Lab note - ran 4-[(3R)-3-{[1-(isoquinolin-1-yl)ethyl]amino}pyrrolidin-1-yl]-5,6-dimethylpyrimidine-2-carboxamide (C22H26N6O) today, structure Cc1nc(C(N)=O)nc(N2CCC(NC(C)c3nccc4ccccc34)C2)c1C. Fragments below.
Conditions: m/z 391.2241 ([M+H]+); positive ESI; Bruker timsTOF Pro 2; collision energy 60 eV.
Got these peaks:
128.052:308
130.066:135 (C9H8N+)
134.072:105 (C7H8N3+)
146.072:76 (C8H8N3+)
154.066:142 (C11H8N+)
155.073:150 (C11H9N+)
156.082:1000 (C11H10N+)
163.099:402 (C8H11N4+)
174.104:141 (C10H12N3+)
183.094:71 (C12H11N2+)
189.115:337 (C10H13N4+)
191.130:71 (C10H15N4+)
Ion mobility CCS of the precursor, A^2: 195.7
